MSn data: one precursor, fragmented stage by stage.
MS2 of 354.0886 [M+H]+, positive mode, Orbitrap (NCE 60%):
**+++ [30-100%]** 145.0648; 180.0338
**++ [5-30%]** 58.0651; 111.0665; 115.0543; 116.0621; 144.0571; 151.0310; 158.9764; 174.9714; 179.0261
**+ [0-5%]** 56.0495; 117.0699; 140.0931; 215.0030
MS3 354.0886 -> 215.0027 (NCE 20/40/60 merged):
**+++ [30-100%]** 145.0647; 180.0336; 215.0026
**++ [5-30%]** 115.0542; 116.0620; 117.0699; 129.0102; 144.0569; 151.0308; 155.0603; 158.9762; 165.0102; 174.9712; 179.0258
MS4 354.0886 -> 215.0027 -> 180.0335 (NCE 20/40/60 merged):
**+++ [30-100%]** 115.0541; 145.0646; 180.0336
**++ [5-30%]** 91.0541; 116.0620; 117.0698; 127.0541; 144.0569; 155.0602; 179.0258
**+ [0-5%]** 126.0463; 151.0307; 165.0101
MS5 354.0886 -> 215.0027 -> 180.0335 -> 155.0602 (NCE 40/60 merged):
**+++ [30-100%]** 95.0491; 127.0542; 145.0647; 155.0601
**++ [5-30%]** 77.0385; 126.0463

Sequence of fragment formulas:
C15H18Cl2N5O+ -(C5H9N5)-> C10H9Cl2O+ -(Cl)-> C10H9ClO+
Q: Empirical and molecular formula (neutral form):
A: C15H17Cl2N5O
Q: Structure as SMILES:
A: Clc1ccc2c(c1Cl)OCCCC2NCc1nnnn1C1CC1
Q: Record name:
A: 8,9-dichloro-N-[(1-cyclopropyl-1H-1,2,3,4-tetrazol-5-yl)methyl]-2,3,4,5-tetrahydro-1-benzoxepin-5-amine
